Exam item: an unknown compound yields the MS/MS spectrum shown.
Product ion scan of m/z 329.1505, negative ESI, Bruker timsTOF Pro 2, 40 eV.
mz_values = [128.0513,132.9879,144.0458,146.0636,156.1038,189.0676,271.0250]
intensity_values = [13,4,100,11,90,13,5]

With [M-H]- as the ion type, we get M = 329.1505 + 1.0073 = 330.1578.
Within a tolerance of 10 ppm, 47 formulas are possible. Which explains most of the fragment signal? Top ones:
C18H22N2O4 -0.5 ppm, 96%
C12H23N6O3P +2.6 ppm, 96%
C11H22N8O2S -2.6 ppm, 98%
C11H19FN8O3 +4.1 ppm, 96%
C14H18N8O2 +7.6 ppm, 96%
Product-ion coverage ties C18H22N2O4 with C11H22N8O2S; formula assigned as C18H22N2O4 (-0.5 ppm, RDBE 9).
So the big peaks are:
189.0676 C10H9N2O2-, loss of C8H12O2
156.1038 C8H14NO2-, loss of C10H7NO2
146.0636 C9H8NO-, loss of C9H13NO3
144.0458 C9H6NO-, loss of C9H15NO3
128.0513 C9H6N-, loss of C9H15NO4
Substructures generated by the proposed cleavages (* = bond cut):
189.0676 *N(*)C(=O)CN1Cc2ccccc2C1=O
156.1038 *N1CCC(CCC(=O)O)CC1
146.0636 *CN1Cc2ccccc2C1=O
144.0458 *CN1Cc2ccccc2C1=O
This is 3-{1-[2-(1-oxo-2,3-dihydro-1H-isoindol-2-yl)acetyl]piperidin-4-yl}propanoic acid (C18H22N2O4): O=C(O)CCC1CCN(C(=O)CN2Cc3ccccc3C2=O)CC1
